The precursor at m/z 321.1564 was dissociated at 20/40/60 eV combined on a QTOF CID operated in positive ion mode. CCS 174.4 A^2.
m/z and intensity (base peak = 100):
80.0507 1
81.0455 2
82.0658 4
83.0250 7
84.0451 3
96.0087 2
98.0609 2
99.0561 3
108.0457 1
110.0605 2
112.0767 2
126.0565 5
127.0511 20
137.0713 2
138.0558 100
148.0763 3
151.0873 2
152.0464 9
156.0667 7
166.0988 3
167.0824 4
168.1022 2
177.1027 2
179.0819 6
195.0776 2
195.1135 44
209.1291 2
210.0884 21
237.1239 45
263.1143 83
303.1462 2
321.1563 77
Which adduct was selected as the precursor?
[M+H]+
Monoisotopic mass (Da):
320.1485
Precursor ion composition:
C15H21N4O4+
Fragment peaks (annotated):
263.1143 C12H15N4O3+, 237.1239 C12H17N2O3+, 210.0884 C9H12N3O3+, 195.1135 C10H15N2O2+, 138.0558 C7H8NO2+
Formula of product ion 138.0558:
C7H8NO2+
Assign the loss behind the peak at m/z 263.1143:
C3H6O
Which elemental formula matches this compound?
C15H20N4O4
Count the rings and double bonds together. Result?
8
Moieties:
amide; morpholine
Resolved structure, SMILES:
CCCc1cc(C(=O)N2CC(C)OC(c3nc(C)no3)C2)no1
